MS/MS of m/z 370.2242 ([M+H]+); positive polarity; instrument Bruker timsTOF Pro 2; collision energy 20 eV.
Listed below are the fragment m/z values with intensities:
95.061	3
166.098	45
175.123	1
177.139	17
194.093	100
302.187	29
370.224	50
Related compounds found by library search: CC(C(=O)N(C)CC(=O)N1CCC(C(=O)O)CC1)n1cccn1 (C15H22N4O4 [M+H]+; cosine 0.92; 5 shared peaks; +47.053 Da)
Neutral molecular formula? C20H27N5O2
Output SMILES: CC1CN(C)c2ccccc2N(C(=O)CN(C)C(=O)C(C)n2cccn2)C1
